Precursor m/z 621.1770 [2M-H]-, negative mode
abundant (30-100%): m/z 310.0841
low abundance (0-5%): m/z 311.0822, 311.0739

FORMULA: C15H18ClNO4
INSTRUMENT: Bruker timsTOF Pro 2
COLLISION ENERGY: 20 eV
CCS: 257.5
